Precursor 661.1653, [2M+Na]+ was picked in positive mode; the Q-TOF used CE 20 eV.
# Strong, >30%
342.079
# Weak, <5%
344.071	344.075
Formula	C16H17NO4S
Smiles	O=S(=O)(c1cc(C(=O)O)ccc1C)N(CC)c1ccccc1
